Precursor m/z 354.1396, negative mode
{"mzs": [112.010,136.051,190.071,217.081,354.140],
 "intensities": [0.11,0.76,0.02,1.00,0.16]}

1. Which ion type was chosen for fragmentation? [M-H]-
2. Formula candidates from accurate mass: C18H21N5OS (+0.5 ppm), C13H24F2N3O4P (-1.0 ppm), C13H19ClFN9 (+9.2 ppm); 56 CHNOPSFCl formulas within 10 ppm
3. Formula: C18H21N5OS
4. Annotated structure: Cc1ccc(Cc2sc(NC(=O)Nc3c(C)n[nH]c3C)nc2C)cc1
5. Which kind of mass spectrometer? Bruker timsTOF Pro 2
6. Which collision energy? 20 eV
7. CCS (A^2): 199.5
